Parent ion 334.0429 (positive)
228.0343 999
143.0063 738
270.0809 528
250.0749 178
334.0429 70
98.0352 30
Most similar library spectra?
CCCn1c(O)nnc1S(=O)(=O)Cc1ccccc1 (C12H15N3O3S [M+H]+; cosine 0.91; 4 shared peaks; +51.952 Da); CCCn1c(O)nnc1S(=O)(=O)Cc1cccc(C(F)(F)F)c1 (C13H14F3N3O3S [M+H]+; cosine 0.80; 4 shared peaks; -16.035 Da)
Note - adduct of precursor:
[M+H]+
Which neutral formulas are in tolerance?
C12H13ClFN3O3S (+1.8 ppm), C18H5F2N3O2 (+1.9 ppm), C17H7N3O5 (-8.8 ppm); 94 CHNOPSFCl formulas within 10 ppm
MolecularFormula:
C12H13ClFN3O3S
Ion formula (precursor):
C12H14ClFN3O3S+
Assign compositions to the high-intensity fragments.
143.0063 C7H5ClF+; 98.0352 C3H4N3O+
Inferred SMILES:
CCCn1c(O)nnc1S(=O)(=O)Cc1ccc(F)cc1Cl
State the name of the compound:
5-[(2-chloro-4-fluorophenyl)methanesulfonyl]-4-propyl-4H-1,2,4-triazol-3-ol
Instrument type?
Bruker timsTOF Pro 2
Collision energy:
20 eV
CCS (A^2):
164.1
